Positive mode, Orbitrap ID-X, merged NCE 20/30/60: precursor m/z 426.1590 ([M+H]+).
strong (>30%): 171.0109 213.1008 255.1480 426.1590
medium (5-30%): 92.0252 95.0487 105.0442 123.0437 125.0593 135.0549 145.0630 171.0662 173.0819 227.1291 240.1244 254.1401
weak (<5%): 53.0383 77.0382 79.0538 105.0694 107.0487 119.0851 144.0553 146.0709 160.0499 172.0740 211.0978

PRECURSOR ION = C21H24N5O3S+
DIAGNOSTIC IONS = 77.0382 = phenyl
FORMULA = C21H23N5O3S
RDBE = 13
GROUPS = methoxy; aniline nitrogen; sulfonamide; benzene ring
SMILES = COc1ccc(S(=O)(=O)N(C)c2nc3ccccc3n3c(CC(C)C)nnc23)cc1
